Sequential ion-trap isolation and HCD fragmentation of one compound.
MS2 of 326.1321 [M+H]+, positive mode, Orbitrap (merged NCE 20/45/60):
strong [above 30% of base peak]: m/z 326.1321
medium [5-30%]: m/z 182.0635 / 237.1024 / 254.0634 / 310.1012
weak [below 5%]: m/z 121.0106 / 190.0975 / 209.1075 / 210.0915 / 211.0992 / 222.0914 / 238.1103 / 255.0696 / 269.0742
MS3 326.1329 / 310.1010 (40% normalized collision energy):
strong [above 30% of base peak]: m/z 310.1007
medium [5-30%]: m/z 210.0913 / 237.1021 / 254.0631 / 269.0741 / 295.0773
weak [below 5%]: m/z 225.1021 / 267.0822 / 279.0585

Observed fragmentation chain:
C18H20N3OS+, minus CH4 gives C17H16N3OS+
Anyone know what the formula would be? C18H19N3OS
Structural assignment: c1(NC)nc(-c2ccccc2)c(-c2ncc(C)c(OC)c2C)s1
